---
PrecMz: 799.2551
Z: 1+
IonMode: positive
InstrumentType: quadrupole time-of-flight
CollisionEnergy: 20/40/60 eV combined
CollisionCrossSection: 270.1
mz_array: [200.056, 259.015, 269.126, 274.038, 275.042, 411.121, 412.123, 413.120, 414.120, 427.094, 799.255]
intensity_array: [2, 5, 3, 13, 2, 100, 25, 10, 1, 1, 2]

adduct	[2M+Na]+
formula	C17H20N6O3S
precursor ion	C34H40N12NaO6S2+
smiles	c1(SCc2nc(-c3ccc(OC)c(OC)c3)no2)nnnn1C1CCCC1
